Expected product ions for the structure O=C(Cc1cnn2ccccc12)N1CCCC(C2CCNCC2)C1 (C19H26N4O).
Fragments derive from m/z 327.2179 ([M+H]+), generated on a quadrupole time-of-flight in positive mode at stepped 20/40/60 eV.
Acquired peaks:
327.2200;999
169.1710;117
159.0563;81
152.1441;44
131.0611;657
104.0502;110
78.0343;31
